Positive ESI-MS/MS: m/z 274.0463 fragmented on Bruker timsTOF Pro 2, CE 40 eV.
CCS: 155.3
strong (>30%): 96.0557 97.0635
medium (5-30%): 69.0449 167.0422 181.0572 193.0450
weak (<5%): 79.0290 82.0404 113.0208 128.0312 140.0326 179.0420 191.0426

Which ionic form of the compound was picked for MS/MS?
[M+H]+
Formula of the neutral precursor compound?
C10H9F2N3O2S
Peak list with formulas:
96.0557 C4H6N3+; 69.0449 C3H5N2+
Best-matching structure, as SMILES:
Cn1ccc(NS(=O)(=O)c2ccc(F)c(F)c2)n1
